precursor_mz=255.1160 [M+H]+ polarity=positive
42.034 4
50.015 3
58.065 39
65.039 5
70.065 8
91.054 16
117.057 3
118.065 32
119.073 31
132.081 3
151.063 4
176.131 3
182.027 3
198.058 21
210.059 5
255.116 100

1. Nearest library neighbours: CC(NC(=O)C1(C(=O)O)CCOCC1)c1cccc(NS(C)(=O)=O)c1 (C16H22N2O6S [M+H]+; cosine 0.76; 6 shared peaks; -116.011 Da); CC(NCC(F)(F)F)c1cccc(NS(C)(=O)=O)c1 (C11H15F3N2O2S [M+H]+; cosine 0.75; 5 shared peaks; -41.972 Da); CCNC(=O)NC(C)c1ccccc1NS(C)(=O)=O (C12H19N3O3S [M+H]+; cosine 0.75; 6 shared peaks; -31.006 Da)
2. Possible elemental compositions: C12H18N2O2S (-0.7 ppm), C11H20ClFO3 (+0.9 ppm), C12H15F5 (-2.6 ppm), C9H16F2N2O4 (+3.6 ppm); 8 CHNOPSFCl formulas within 5 ppm
3. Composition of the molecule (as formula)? C12H18N2O2S
4. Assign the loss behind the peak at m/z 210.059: C2H7N
5. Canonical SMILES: CN1CCN(c2ccc(S(C)(=O)=O)cc2)CC1
6. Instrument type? Orbitrap ID-X, MSn scans merged into one pseudo-MS2
7. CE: merged NCE 20/40/45/60
